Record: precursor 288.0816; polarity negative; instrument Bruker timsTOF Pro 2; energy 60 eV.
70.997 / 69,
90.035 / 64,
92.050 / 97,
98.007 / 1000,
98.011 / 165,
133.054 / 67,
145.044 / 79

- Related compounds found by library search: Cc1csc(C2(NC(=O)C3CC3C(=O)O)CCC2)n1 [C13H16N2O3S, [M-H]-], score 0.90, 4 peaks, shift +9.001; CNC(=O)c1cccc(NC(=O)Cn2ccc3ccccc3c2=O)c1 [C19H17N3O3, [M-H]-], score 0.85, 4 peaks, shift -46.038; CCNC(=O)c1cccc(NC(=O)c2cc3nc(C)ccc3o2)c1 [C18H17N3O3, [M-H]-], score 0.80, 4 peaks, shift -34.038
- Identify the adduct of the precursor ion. [M-H]-
- Neutral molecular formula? C14H15N3O2S
- Best-matching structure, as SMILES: CC(=O)Nc1cccc(C(=O)NCc2nc(C)cs2)c1
